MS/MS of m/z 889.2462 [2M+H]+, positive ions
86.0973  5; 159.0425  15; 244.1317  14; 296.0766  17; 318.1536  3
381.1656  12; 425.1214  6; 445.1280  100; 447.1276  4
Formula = C17H19F3N6O3S
Groups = sulfonamide, benzene ring, trifluoromethyl
Smiles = CC(C)CC(NS(=O)(=O)Cc1cccc(C(F)(F)F)c1)c1nc(-c2nnc[nH]2)no1
Instrument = Bruker timsTOF Pro 2
Collision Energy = 20/40/60 eV combined
Ccs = 273.2
